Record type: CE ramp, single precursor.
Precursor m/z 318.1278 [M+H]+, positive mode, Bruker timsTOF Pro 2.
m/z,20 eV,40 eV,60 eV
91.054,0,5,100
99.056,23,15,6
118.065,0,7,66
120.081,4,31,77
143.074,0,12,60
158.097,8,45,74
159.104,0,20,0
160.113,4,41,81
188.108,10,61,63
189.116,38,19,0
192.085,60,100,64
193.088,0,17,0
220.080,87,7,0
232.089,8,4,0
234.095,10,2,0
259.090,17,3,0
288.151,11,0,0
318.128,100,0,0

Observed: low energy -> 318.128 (C16H20N3O2S+) base peak; high energy -> 91.054 (C7H7+) base peak.
Q: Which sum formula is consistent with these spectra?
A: C16H19N3O2S
Q: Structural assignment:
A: Cc1ccc(N2CCCC(SCc3noc(C)n3)C2=O)cc1
